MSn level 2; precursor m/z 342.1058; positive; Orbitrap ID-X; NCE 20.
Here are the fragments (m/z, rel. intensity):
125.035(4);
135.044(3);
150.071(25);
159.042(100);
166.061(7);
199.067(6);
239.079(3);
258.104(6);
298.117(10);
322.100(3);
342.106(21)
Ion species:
[M+H]+
Formula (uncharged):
C15H14F3N3O3
SMILES:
c1nn(CC(=O)N(C)Cc2ccccc2C(F)(F)F)cc1C(=O)O
